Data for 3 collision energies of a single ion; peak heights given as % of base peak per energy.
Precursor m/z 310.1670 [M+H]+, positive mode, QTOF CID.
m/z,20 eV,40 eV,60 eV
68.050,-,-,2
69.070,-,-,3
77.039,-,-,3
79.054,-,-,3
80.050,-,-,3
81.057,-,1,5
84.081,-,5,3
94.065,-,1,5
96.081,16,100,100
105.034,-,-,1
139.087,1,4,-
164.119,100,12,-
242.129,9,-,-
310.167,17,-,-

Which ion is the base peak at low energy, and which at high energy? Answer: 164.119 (C9H14N3+) and 96.081 (C6H10N+), respectively.
FORMULA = C17H19N5O
SMILES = c1ccc(-c2nnc(CN3CCCC3Cn3cccn3)o2)cc1
